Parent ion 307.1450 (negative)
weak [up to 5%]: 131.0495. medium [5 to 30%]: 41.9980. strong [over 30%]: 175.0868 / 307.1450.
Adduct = [M-H]-
Formula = C19H20N2O2
Fragments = 175.0868 C10H11N2O-; 131.0495 C9H7O-; 41.9980 CNO-
Smiles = c1ccc(NC(=O)CCc2ccccc2)cc1N1CCCC1=O
Instrument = Orbitrap ID-X
Collision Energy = stepped or merged NCE 20/45/60
